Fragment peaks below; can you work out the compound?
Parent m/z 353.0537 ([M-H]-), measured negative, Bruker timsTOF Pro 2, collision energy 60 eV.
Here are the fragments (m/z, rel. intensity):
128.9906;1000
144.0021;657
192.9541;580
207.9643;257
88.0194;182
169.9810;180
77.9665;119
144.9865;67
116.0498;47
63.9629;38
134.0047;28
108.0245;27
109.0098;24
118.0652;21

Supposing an [M-H]- ion, M works out to 353.0537 + 1.0073 = 354.0610 Da.
Taking C16H16ClFN2O2S from the 142 candidates at 10 ppm (+1.3 ppm error, RDBE 9).
Identify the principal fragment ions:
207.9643 C6H4ClFNO2S-, loss of C10H11N
192.9541 C6H3ClFO2S-, loss of C10H12N2
128.9906 C6H3ClF-, loss of C10H12N2O2S
116.0498 C8H6N-, loss of C8H9ClFNO2S
77.9665 NO2S-, loss of C16H15ClFN
Record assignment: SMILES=O=S(=O)(NC1CNCC1c1ccccc1)c1cc(F)cc(Cl)c1; formula=C16H16ClFN2O2S
